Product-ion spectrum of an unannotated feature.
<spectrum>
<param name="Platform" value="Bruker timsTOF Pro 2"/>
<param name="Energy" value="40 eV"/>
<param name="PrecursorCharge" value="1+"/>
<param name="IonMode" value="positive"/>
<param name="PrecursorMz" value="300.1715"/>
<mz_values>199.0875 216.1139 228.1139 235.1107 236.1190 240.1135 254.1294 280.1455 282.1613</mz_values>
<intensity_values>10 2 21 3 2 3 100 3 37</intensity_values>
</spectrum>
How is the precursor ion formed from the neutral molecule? [M+H]+. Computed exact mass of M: 299.1634. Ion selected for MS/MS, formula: C17H22N3O2+. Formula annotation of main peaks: 282.1613 C17H20N3O+, 254.1294 C15H16N3O+, 228.1139 C13H14N3O+, 199.0875 C12H11N2O+. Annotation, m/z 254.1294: C15H16N3O+. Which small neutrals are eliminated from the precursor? H2O (water) to 282.1613. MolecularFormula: C17H21N3O2. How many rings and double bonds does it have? 9. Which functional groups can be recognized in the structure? alcohol, aniline nitrogen, benzene ring, piperidine, pyrimidine. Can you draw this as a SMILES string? Cc1cc(CO)ccc1-c1cnc(N2CCCC(O)C2)nc1.
